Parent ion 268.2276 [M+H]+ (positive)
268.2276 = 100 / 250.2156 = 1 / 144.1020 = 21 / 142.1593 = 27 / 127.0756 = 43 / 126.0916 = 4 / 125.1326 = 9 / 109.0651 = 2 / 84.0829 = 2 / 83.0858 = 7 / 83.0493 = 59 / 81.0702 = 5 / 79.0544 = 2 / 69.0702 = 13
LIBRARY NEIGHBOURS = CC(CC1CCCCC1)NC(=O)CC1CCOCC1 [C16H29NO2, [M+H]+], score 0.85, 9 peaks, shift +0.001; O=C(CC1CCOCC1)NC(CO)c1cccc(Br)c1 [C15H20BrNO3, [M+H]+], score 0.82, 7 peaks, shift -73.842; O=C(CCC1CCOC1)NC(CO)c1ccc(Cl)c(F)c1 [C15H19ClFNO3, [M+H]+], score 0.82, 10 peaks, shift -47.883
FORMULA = C16H29NO2
GROUPS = amide
SMILES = CC1CC(C)(C)CCC1NC(=O)CC1CCOCC1
INSTRUMENT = Bruker timsTOF Pro 2
COLLISION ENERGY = 20/40/60 eV combined
CCS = 169.2
